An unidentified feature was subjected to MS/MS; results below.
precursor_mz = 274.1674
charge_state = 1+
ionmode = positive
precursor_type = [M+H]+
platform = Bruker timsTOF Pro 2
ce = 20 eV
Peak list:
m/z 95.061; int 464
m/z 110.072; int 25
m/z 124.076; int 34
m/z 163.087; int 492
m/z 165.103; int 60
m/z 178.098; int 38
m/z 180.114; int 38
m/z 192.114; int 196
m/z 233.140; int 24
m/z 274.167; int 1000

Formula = C14H19N5O
Smiles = Cc1ncc(C(=O)NCc2cnn(C)c2)c(C(C)C)n1
Name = 2-methyl-N-[(1-methyl-1H-pyrazol-4-yl)methyl]-4-(propan-2-yl)pyrimidine-5-carboxamide
